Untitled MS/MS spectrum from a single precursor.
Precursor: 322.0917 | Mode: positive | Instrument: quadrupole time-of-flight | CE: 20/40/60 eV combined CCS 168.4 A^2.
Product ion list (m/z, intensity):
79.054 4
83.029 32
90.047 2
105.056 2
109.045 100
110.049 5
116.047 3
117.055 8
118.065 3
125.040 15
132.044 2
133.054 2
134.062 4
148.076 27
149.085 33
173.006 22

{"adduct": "[M+H-CH3OH]+", "neutral_mass": "353.1097", "precursor_ion": "C16H17FNO3S+", "fragments": "148.076 C9H10NO+; 118.065 C8H8N+; 109.045 C7H6F+; 79.054 C6H7+", "diagnostic_ions": "109.045 = fluorobenzyl", "formula": "C17H20FNO4S", "rdbe": "8", "groups": "methoxy; sulfonamide; benzene ring; aryl fluoride", "smiles": "COCC(NS(=O)(=O)c1cccc(C)c1F)c1cccc(OC)c1", "name": "2-fluoro-N-[2-methoxy-1-(3-methoxyphenyl)ethyl]-3-methylbenzene-1-sulfonamide"}
